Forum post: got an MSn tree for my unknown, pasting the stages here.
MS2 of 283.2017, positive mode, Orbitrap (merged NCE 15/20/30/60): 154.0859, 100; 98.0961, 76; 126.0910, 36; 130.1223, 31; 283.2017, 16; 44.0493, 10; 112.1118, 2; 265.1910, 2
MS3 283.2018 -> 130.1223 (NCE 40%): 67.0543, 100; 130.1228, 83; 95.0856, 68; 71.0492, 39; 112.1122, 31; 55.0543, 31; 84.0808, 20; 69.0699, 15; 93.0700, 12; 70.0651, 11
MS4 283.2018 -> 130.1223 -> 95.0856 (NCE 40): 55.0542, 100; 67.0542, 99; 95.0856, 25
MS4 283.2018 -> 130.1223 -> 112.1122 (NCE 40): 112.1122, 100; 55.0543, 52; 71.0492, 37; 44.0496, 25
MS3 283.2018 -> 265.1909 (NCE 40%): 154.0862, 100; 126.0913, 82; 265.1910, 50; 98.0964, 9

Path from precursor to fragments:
C15H27N2O3+ -(C8H11NO2)-> C7H16NO+ -(H5NO)-> C7H11+
C15H27N2O3+ -(C8H11NO2)-> C7H16NO+ -(H2O)-> C7H14N+
C15H27N2O3+ -(H2O)-> C15H25N2O2+
1. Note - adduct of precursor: [M+H]+
2. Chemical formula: C15H26N2O3
3. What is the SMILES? O=C1CCCCCN1CC(=O)N1CCCCC1CCO
